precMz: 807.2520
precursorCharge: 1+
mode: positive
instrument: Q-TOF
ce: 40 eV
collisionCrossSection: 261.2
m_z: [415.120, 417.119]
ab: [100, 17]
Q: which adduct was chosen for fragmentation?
[2M+Na]+
Provide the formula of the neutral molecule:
C20H22ClFN2O3
